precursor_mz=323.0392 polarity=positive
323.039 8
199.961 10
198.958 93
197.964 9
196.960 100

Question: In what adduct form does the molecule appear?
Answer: [M+H]+
Question: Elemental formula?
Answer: C14H15BrN2O2
Question: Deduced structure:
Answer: Cc1noc(C)c1N(C)C(=O)c1cccc(Br)c1C
Question: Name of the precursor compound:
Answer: 3-bromo-N-(3,5-dimethyl-1,2-oxazol-4-yl)-N,2-dimethylbenzamide
Question: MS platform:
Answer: Bruker timsTOF Pro 2
Question: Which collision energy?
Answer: 20 eV
Question: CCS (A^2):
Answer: 161.2
